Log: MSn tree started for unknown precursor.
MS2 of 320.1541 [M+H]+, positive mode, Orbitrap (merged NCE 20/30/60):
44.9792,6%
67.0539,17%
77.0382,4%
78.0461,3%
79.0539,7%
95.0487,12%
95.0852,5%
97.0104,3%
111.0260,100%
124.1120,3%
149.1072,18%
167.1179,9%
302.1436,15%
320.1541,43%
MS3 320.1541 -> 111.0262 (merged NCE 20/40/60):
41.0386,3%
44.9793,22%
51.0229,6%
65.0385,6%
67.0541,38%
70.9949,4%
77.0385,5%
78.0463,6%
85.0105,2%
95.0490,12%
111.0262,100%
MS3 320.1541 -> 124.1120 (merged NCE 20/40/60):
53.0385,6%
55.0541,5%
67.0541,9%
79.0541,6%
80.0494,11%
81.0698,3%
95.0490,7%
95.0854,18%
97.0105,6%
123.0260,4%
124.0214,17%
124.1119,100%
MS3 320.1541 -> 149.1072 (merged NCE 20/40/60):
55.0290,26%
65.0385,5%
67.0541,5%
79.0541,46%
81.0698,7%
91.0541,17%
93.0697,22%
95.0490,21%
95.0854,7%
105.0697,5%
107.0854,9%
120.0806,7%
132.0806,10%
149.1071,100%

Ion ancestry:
C15H22N5OS+ -(C9H15N5O)-> C6H7S+
C15H22N5OS+ -(C7H8N4OS)-> C8H14N+
Top-ranked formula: C15H21N5OS
Translate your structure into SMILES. OC1CCC2CN(c3nnnn3CCc3cccs3)CC2C1
